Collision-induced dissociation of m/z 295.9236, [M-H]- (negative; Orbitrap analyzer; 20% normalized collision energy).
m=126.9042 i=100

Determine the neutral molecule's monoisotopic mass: 296.9320
Neutral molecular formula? C7H8INO2S
Predicted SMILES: CC(C)(C(=O)O)c1csc(I)n1
